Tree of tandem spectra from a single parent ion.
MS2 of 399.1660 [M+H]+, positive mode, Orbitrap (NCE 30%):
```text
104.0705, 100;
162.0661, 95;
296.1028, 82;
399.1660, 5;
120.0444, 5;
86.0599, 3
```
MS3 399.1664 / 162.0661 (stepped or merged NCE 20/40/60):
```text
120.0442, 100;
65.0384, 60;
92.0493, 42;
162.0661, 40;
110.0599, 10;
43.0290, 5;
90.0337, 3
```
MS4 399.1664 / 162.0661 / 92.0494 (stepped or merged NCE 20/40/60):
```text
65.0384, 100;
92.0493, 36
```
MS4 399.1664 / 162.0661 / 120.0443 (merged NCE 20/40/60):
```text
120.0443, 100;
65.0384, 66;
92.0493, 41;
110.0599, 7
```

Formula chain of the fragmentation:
C20H23N4O5+, minus C12H15NO4 gives C8H8N3O+, minus CH2N2 gives C7H6NO+
FORMULA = C20H22N4O5
CLASS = Depsides and depsidones
SMILES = CN(C)C(=O)COC(=O)Cc1ccc(OC(=O)c2ccc(N=C(N)N)cc2)cc1
NAME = Camostat Mesilate
